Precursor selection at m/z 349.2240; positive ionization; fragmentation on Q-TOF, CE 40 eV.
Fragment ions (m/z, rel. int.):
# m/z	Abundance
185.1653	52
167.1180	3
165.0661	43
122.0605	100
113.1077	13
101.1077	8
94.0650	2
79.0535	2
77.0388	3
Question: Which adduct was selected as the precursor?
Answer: [M+H]+
Question: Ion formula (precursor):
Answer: C18H29N4O3+
Question: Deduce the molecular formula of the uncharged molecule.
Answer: C18H28N4O3
Question: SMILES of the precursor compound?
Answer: COc1cccc(CNC(=O)N2CCN(C3CCOCC3)CC2C)n1
